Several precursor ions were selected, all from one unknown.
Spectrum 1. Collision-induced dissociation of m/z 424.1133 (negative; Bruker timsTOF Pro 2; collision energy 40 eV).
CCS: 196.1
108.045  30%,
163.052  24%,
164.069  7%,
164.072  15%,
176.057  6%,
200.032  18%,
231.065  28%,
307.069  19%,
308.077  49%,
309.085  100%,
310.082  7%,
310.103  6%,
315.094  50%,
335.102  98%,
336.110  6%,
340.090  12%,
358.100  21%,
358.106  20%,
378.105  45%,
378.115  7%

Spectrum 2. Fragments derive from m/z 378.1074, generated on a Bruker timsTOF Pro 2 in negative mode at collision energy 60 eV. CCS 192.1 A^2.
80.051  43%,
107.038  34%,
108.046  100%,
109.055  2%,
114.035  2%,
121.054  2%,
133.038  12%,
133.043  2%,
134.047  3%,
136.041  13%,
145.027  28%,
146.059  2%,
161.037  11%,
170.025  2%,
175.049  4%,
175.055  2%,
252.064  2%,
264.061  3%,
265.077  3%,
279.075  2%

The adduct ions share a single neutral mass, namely 379.1151 from 424.1133 as [M+HCOO]-; 379.1147 from 378.1074 as [M-H]-.
Formula: C18H16F3N3O3
Fragments: from the [M-H]- precursor, 145.027 C7H4F3-; 134.047 C7H6N2O-; 108.046 C6H6NO-; 107.038 C6H5NO-; 80.051 C5H6N-
Smiles: Cc1cc(C(=O)N2CCNC(=O)C2c2ccc(C(F)(F)F)cc2)cc(O)n1
